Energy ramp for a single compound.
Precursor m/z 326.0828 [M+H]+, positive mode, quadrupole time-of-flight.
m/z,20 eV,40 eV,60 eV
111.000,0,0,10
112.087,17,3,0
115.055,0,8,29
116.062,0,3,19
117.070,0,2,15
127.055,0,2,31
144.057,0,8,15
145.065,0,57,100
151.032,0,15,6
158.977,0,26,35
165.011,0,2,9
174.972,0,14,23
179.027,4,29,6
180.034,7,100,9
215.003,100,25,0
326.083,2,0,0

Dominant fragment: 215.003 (C10H9Cl2O+) at low energy, 145.065 (C10H9O+) at high energy.
Peak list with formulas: 215.003 C10H9Cl2O+; 179.027 C10H8ClO+; 174.972 C7H5Cl2O+; 158.977 C7H5Cl2+; 151.032 C9H8Cl+; 145.065 C10H9O+; 112.087 C5H10N3+; 111.000 C6H4Cl+. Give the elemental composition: C15H17Cl2N3O. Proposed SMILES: n1(CCNC2CCCOc3c2ccc(Cl)c3Cl)cccn1.
